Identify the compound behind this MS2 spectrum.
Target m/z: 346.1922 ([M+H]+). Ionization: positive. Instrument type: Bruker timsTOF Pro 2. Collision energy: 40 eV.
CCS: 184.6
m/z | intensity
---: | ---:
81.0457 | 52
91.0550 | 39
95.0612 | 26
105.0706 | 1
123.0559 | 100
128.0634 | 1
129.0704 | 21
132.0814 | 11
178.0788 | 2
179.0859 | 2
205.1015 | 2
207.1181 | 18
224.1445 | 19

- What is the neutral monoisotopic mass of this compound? 345.1841
- Which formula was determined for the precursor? C22H24N3O+
- Peak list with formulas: 129.0704 C10H9+, 123.0559 C6H7N2O+, 95.0612 C5H7N2+, 91.0550 C7H7+, 81.0457 C4H5N2+
- Ion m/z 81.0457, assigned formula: C4H5N2+
- Precursor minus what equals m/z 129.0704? C12H15N3O
- Which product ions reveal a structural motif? 91.0550 = benzyl/tropylium
- Give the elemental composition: C22H23N3O
- Equivalents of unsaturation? 13
- Identify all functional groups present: amide; benzene ring; imidazole
- Connectivity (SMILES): n1c[nH]cc1CCC(=O)N1CCc2ccccc2C1Cc1ccccc1
